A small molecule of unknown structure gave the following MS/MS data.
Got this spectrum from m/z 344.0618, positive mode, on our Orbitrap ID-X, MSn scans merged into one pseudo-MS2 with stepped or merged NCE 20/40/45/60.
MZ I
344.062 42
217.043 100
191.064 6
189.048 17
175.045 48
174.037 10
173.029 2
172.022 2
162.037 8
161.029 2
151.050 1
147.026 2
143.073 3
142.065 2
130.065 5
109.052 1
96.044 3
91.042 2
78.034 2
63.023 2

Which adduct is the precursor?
[M+H]+
What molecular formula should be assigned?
C17H14ClN3OS
2D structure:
O=C(NCc1ccnc(-c2cccs2)c1)Nc1ccccc1Cl
